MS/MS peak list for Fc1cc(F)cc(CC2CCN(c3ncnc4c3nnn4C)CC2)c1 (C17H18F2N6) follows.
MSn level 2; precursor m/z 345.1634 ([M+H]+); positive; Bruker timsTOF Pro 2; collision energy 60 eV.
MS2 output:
- >30%: 81.0456	108.0564	121.0586	127.0366 [C7H5F2+]	131.0612	135.0680	147.0691	158.0720	175.0986
- 5-30%: 82.0531	96.0565	97.0643	107.0486	120.0570	123.0690	133.0586	134.0710	148.0880	160.0872	161.0859
